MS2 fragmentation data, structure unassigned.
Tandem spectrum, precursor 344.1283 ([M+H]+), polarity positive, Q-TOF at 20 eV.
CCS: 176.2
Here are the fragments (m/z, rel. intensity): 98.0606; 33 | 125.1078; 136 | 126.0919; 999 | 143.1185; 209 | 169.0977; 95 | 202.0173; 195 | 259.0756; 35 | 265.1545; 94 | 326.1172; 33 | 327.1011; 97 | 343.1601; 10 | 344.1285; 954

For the [M+H]+ case the neutral comes to 344.1283 - 1.0073 = 343.1210 Da.
formula_candidates=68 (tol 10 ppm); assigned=C14H21N3O5S; error=+2.4 ppm; rdbe=6
Can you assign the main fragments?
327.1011 C14H19N2O5S+, loss of ammonia (H3N)
326.1172 C14H20N3O4S+, loss of water (H2O)
265.1545 C14H21N2O3+, loss of HNO2S
259.0756 C10H15N2O4S+, loss of C4H7NO
202.0173 C7H8NO4S+, loss of C7H14N2O
169.0977 C8H13N2O2+, loss of C6H9NO3S
143.1185 C7H15N2O+, loss of C7H7NO4S
126.0919 C7H12NO+, loss of C7H10N2O4S
125.1078 C7H13N2+, loss of C7H9NO5S
Structural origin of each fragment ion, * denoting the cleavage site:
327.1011 *S(=O)(=O)c1c(C)oc(C)c1C(=O)NCCCN1CCCC1=O
265.1545 *c1c(C)oc(C)c1C(=O)NCCCN1CCCC1=O
259.0756 *CCCNC(=O)c1c(C)oc(C)c1S(N)(=O)=O
202.0173 *C(=O)c1c(C)oc(C)c1S(N)(=O)=O
The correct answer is 2,5-dimethyl-N-[3-(2-oxopyrrolidin-1-yl)propyl]-4-sulfamoylfuran-3-carboxamide, C14H21N3O5S, SMILES Cc1oc(C)c(S(N)(=O)=O)c1C(=O)NCCCN1CCCC1=O.
